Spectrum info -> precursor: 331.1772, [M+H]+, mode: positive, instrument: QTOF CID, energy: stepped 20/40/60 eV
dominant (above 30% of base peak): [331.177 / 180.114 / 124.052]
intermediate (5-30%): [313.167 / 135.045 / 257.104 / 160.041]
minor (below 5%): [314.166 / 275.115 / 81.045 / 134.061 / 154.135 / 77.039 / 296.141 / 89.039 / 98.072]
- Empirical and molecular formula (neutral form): C17H22N4O3
- What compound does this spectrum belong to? 3-[({[5-methyl-1-(2-methylpropyl)-1H-pyrazol-4-yl]carbamoyl}amino)methyl]benzoic acid
- Write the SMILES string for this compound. c1(C(=O)O)cccc(CNC(=O)Nc2cnn(CC(C)C)c2C)c1
